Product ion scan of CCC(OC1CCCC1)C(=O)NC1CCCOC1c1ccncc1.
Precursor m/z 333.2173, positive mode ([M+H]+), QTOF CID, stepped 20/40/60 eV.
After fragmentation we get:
106.0656 = 6.9, 134.0605 = 69.3, 162.0919 = 100.0,
333.2175 = 4.0
CCS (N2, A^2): 184.6
